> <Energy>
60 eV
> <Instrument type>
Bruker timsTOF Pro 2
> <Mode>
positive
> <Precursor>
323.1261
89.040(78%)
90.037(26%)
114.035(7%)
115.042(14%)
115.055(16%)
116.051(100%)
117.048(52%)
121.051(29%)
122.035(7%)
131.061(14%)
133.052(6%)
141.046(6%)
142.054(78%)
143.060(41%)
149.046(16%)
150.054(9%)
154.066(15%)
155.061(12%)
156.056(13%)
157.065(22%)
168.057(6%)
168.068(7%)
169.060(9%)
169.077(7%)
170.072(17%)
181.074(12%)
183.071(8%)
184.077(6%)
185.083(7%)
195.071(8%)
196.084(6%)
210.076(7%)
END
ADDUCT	[M+H]+
FORMULA	C16H14N6O2
SMILES	COCc1cc(Oc2ccc(-n3cccn3)cc2)n2ncnc2n1
